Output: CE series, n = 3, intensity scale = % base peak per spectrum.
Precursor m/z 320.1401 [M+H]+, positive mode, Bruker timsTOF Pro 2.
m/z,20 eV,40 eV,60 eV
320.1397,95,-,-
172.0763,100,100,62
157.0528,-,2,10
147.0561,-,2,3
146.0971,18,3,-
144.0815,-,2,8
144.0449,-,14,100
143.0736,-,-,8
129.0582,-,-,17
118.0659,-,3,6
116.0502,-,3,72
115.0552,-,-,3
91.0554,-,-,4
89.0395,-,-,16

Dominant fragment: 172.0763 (C11H10NO+) at low energy, 144.0449 (C9H6NO+) at high energy.
- Interpreted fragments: 172.0763 C11H10NO+; 146.0971 C10H12N+; 144.0449 C9H6NO+; 129.0582 C9H7N+; 116.0502 C8H6N+
- Give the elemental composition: C19H17N3O2
- Report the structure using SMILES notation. CCn1cc(C(=O)Nc2ccc3oc(C)nc3c2)c2ccccc21
